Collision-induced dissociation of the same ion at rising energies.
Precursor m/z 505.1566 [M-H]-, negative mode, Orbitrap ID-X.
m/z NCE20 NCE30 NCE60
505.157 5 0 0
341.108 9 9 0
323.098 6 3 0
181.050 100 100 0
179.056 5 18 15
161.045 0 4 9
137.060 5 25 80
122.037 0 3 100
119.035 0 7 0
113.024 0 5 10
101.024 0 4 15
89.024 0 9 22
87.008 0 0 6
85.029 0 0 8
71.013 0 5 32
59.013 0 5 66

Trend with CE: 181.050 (C9H9O4-) dominant early, 122.037 (C7H6O2-) dominant late.
{"fragments": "181.050 C9H9O4-; 179.056 C6H11O6-; 137.060 C8H9O2-; 122.037 C7H6O2-; 101.024 C4H5O3-; 89.024 C3H5O3-; 71.013 C3H3O2-; 59.013 C2H3O2-", "formula": "C21H30O14", "class": "Organic oxygen compounds > Organooxygen compounds > Carbohydrates and carbohydrate conjugates", "smiles": "COc1cc(O)cc(C)c1C(=O)OC1C(CO)OC(OC2C(O)C(O)C(O)C(O)C2O)C(O)C1O"}
